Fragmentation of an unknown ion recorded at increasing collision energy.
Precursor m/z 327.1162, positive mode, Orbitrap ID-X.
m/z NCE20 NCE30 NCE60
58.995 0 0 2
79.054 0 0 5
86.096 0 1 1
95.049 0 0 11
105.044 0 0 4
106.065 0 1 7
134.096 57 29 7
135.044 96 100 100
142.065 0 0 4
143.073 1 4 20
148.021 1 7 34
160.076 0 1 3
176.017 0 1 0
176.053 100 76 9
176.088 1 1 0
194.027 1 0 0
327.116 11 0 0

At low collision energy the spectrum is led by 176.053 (C10H10NS+); at high energy, 135.044 (C8H7O2+) takes over.
Q: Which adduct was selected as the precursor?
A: [M+H]+
Q: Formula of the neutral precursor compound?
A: C18H18N2O2S
Q: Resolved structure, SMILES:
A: COc1ccccc1C(=O)NC(=S)N1CCCc2ccccc21
